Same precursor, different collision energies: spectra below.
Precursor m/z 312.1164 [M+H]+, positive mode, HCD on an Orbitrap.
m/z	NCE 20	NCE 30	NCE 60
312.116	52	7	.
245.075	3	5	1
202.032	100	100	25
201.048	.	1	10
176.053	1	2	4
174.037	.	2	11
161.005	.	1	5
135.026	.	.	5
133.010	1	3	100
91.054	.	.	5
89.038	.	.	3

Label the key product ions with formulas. 202.032 C11H8NOS+, 174.037 C10H8NS+. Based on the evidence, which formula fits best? C17H17N3OS. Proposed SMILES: Cc1nc(-c2ccccc2)c(C(=O)NCCn2cccc2)s1.
